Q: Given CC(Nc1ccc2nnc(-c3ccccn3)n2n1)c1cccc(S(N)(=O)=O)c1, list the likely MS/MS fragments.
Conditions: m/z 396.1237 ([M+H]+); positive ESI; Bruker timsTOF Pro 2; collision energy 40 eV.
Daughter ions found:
30-100%: 213.089 [C10H9N6+] 396.124 [C18H18N7O2S+]
5-30%: 184.044 [C8H10NO2S+] 212.081
0-5%: 103.055 [C8H7+] 198.078 [C10H8N5+] 315.136 [C18H15N6+] 167.017 [C8H7O2S+] 105.070 [C8H9+] 120.082 [C8H10N+] 104.062 [C8H8+]
Collision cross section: 187.6
